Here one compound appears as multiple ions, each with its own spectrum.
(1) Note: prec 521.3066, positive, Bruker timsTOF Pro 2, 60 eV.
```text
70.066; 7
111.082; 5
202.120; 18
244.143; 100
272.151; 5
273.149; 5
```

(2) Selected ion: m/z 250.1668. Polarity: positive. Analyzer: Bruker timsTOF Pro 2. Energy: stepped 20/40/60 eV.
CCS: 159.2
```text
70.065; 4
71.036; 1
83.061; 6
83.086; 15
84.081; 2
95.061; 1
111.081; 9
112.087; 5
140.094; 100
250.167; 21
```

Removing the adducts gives 249.1587 from 521.3066 as [2M+Na]+; 249.1595 from 250.1668 as [M+H]+.
Anyone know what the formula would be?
C12H19N5O
Determine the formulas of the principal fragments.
from the [M+H]+ precursor, 140.094 C5H10N5+, 111.081 C7H11O+, 83.086 C6H11+, 70.065 C4H8N+
Q: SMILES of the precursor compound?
CC1(C)CC(C(=O)N2CCCC2c2nnn[nH]2)C1
